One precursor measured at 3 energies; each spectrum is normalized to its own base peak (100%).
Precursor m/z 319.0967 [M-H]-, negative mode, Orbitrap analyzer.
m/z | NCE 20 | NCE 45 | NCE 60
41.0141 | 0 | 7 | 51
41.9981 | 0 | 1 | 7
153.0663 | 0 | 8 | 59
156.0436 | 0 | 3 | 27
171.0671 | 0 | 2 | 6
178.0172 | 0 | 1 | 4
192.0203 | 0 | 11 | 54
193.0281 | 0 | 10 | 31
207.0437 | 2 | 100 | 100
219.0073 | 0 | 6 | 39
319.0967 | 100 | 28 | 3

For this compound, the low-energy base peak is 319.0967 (C15H16ClN4O2-) and the high-energy base peak is 207.0437 (C9H8ClN4-).
{"fragments": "219.0073 C9H4ClN4O-, 207.0437 C9H8ClN4-, 193.0281 C8H6ClN4-, 156.0436 C8H4N4-", "formula": "C15H17ClN4O2", "smiles": "Cn1nc(-c2ccccc2Cl)nc1NC(=O)C1CCOCC1"}
